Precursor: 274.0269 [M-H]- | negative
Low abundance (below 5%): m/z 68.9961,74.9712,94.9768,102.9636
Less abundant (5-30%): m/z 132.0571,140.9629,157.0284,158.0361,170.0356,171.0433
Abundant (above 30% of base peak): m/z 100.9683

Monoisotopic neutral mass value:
275.0340
Formulas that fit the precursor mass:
C10H8F3N3OS (+0.6 ppm), C15H5N3O3 (+3.9 ppm), C6H11ClFN3O6 (+7.8 ppm), C6H8F3N3O6 (-8.5 ppm); 42 CHNOPSFCl formulas within 10 ppm
Best-fit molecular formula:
C10H8F3N3OS
Peak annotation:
158.0361 C8H4N3O-; 132.0571 C7H6N3-; 100.9683 CF3S-
Annotated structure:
O=C(CSC(F)(F)F)Nc1cccc2cn[nH]c12
MS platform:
Bruker timsTOF Pro 2
Energy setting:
40 eV
CCS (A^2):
150.2
